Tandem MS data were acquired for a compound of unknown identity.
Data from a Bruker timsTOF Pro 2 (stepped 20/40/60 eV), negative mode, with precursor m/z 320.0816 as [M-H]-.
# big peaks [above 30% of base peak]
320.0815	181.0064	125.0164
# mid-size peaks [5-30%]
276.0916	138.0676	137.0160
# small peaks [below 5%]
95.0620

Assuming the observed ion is [M-H]-, M is 320.0816 + 1.0073 = 321.0889 Da.
Elemental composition C15H16ClN3O3 (+2.7 ppm, RDBE 9), picked from 68 formulas within 10 ppm.
Fragment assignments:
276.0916 C14H15ClN3O-, loss of carbon dioxide (CO2)
181.0064 C9H6ClO2-, loss of C6H9N3O
138.0676 C6H8N3O-, loss of C9H7ClO2
137.0160 C8H6Cl-, loss of C7H9N3O3
125.0164 C7H6Cl-, loss of C8H9N3O3
Give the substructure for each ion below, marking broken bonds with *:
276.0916 *C(Cc1cccc(Cl)c1)NC(=O)c1cc(C)n(C)n1
181.0064 *C(Cc1cccc(Cl)c1)C(=O)O
138.0676 *NC(=O)c1cc(C)n(C)n1
137.0160 *C(*)Cc1cccc(Cl)c1
Structure: c1c(Cl)cccc1CC(NC(=O)c1cc(C)n(C)n1)C(=O)O (C15H16ClN3O3).
